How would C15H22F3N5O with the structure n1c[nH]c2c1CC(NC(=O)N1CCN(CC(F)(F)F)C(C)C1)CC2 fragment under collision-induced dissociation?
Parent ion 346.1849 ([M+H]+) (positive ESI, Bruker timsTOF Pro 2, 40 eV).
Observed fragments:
mass=84.082, height=0.05 [C5H10N+] / mass=94.066, height=0.04 / mass=106.047, height=0.04 [C4H6F2N+] / mass=121.077, height=0.27 / mass=126.053, height=0.26 [C4H7F3N+] / mass=164.082, height=1.00 [C8H10N3O+] / mass=183.111, height=0.52 [C7H14F3N2+] / mass=209.090, height=0.05 [C8H12F3N2O+]
Collision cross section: 182.4
